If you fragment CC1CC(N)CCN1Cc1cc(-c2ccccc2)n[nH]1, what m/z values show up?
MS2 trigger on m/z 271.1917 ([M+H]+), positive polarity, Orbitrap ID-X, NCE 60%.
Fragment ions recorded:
MINOR (0-5%)	55.054 [C4H7+],56.050 [C3H6N+],69.070 [C5H9+],103.054,127.054,130.065
MODERATE (5-30%)	98.096 [C6H12N+],145.065,155.060 [C10H7N2+]
MAJOR (30-100%)	128.062,129.070,157.076 [C10H9N2+]
